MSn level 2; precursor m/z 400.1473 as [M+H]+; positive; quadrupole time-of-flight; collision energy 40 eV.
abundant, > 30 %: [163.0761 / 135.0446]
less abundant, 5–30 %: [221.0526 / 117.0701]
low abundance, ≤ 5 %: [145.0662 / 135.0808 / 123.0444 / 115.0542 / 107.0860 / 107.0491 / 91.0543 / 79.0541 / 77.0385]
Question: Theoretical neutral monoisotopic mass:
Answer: 399.1394
Question: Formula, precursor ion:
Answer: C21H20F2N3O3+
Question: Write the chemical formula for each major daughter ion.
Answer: 221.0526 C11H7F2N2O+, 135.0446 C8H7O2+, 117.0701 C9H9+
Question: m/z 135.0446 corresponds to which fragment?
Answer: C8H7O2+
Question: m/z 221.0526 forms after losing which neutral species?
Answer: C10H13NO2
Question: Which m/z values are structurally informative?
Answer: 107.0491 = hydroxybenzyl
Question: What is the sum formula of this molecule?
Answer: C21H19F2N3O3
Question: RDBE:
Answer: 13
Question: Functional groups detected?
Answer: amide, benzene ring, pyrazole, aryl fluoride
Question: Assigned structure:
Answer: Cc1cc(C(=O)NCc2ccc3c(c2)OCCCO3)nn1-c1c(F)cccc1F
